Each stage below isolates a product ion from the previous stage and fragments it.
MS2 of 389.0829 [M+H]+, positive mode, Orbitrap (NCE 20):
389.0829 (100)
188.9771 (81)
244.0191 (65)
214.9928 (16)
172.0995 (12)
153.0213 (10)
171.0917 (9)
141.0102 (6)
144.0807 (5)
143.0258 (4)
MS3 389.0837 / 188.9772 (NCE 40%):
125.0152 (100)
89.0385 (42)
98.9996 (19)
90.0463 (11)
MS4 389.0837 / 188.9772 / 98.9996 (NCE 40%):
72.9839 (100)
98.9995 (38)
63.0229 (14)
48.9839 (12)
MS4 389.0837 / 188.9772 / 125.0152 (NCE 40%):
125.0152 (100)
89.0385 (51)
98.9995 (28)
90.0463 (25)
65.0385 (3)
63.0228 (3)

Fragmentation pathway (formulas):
C18H18ClN4O2S+, minus C11H12N4 gives C7H6ClO2S+, minus O2S gives C7H6Cl+
Neutral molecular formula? C18H17ClN4O2S
Structure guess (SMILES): Cc1ccc(Cl)cc1S(=O)(=O)N1CC(n2cc(-c3ccccc3)nn2)C1
